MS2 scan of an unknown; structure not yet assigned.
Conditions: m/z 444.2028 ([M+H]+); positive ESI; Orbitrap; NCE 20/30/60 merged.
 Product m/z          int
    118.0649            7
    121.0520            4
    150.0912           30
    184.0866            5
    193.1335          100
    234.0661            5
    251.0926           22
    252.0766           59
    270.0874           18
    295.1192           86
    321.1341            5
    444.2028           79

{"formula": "C25H25N5O3", "smiles": "C1CN(c2ccccc2OC)CCN1C(=O)c1c[nH]c2c(c(C)nn2-c2ccccc2)c1=O"}
